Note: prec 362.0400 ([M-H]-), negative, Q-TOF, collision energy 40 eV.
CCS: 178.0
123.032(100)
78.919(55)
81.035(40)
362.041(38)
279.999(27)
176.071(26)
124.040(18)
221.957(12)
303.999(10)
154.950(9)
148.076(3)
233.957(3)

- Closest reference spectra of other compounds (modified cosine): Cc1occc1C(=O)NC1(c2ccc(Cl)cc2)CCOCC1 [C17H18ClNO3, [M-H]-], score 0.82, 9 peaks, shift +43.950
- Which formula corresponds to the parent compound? C17H18BrNO3
- Product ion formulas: 303.999 C14H11BrNO2-, 279.999 C12H11BrNO2-, 221.957 C9H5BrNO-, 176.071 C10H10NO2-, 124.040 C6H6NO2-, 123.032 C6H5NO2-, 81.035 C5H5O-, 78.919 Br-
- how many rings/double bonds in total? 9
- Write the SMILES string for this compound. Cc1occc1C(=O)NC1(c2ccc(Br)cc2)CCOCC1
